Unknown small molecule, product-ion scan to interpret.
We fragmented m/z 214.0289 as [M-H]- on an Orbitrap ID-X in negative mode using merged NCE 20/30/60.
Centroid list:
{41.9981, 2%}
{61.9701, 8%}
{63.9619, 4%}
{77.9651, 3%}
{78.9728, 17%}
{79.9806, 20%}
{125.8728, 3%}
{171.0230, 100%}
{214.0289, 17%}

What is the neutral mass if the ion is [M-H]-? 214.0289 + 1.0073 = 215.0362 Da.
Note: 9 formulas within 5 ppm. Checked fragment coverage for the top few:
C6H11ClFNO4 +0.5 ppm, 65%
C7H9N3O3S -1.3 ppm, 98%
C5H3F2N7O -2.5 ppm, 65%
Under C7H9N3O3S, m/z 79.9806 reads as H2NO2S-; under C5H3F2N7O it has no valid formula.
Top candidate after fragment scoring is C7H9N3O3S at -1.3 ppm with RDBE 5.
Fragments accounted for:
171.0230 C6H7N2O2S-, loss of isocyanic acid (CHNO)
79.9806 H2NO2S-, loss of C7H6N2O
78.9728 HNO2S-, loss of C7H7N2O
63.9619 O2S-, loss of C7H8N3O
61.9701 NOS-, loss of C7H8N2O2
The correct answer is Sulfacarbamide, C7H9N3O3S, SMILES c1(S(=O)(=O)NC(N)=O)ccc(N)cc1.
Q: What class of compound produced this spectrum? Benzenesulfonamides
